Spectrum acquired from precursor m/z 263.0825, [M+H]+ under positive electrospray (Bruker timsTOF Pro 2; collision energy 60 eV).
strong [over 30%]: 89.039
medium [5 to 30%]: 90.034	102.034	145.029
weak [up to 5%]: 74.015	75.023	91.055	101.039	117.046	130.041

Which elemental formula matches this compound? C16H10N2O2
Proposed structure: N#Cc1cccc(NC(=O)c2cc3ccccc3o2)c1
